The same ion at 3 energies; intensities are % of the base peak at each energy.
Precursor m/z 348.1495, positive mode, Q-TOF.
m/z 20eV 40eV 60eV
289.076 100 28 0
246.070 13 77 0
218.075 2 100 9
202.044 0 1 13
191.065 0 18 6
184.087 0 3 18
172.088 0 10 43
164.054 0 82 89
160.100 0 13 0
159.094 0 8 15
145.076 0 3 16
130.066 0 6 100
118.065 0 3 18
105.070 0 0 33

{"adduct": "[M+H]+", "formula": "C16H21N5O2S", "smiles": "S(CC(=O)NC(=O)NCCC)c1nncn1-c1ccc(C)cc1C"}
